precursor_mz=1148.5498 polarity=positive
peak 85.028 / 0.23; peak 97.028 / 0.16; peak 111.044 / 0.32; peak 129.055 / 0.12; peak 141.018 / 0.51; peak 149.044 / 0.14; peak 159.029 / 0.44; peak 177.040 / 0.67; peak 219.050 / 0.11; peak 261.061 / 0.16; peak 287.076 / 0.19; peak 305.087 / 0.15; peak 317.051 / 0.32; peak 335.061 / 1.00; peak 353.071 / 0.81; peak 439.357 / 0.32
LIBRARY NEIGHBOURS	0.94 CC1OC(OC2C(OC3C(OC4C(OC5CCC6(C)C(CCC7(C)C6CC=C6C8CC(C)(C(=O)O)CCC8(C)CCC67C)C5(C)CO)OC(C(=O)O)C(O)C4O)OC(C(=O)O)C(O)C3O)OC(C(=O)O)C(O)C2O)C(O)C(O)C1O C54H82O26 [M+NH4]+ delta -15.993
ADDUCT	[M+NH4]+
FORMULA	C54H82O25
FRAGMENTS	439.357 C30H47O2+, 111.044 C6H7O2+, 85.028 C4H5O2+
SMILES	CC1OC(OC2C(OC3C(OC4C(OC5CCC6(C)C(CCC7(C)C6CC=C6C8CC(C)(C(=O)O)CCC8(C)CCC67C)C5(C)C)OC(C(=O)O)C(O)C4O)OC(C(=O)O)C(O)C3O)OC(C(=O)O)C(O)C2O)C(O)C(O)C1O
INSTRUMENT	Orbitrap ID-X
COLLISION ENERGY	NCE 20
